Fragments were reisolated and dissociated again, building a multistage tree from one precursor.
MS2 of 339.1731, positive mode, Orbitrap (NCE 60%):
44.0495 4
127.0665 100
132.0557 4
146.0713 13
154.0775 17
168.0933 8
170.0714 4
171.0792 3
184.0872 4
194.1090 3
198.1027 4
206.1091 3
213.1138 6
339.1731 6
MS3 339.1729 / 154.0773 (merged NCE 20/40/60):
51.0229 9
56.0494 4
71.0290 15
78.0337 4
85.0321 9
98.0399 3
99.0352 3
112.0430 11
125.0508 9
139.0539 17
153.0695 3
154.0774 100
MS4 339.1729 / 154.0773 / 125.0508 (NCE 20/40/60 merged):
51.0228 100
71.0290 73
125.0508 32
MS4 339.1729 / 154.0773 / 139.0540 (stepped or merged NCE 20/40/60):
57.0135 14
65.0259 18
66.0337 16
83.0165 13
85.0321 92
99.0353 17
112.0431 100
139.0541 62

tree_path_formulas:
C18H20FN6+, minus C11H11N3 gives C7H9FN3+, minus CH3N gives C6H6FN2+
C18H20FN6+, minus C11H11N3 gives C7H9FN3+, minus CH3 gives C6H6FN3+
1. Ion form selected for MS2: [M+H]+
2. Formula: C18H19FN6
3. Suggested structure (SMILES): CCc1ncnc(N2CC3CN(c4ccc(C#N)nc4)CC3C2)c1F
